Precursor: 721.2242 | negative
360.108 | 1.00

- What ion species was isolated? [2M-H]-
- Molecular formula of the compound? C16H21F2NO4S
- Which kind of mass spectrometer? Bruker timsTOF Pro 2
- Collision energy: 20 eV
- Collision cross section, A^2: 245.6
